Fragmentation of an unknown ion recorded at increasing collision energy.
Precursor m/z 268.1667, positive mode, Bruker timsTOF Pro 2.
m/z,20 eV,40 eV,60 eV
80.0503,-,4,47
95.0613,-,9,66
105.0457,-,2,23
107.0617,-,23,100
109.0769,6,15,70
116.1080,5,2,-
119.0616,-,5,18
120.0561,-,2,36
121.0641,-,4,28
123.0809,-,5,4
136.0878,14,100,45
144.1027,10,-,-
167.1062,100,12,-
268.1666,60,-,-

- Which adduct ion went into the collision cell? [M+H]+
- What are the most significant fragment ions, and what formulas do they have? 136.0878 C7H10N3+; 121.0641 C8H9O+; 120.0561 C6H6N3+; 119.0616 C7H7N2+; 109.0769 C6H9N2+; 107.0617 C6H7N2+; 105.0457 C6H5N2+; 95.0613 C5H7N2+
- Neutral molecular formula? C13H21N3O3
- What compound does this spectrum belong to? 2-[2-(1-methyl-1H-pyrazol-4-yl)morpholin-4-yl]pentanoic acid
- Translate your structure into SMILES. CCCC(C(=O)O)N1CCOC(c2cnn(C)c2)C1
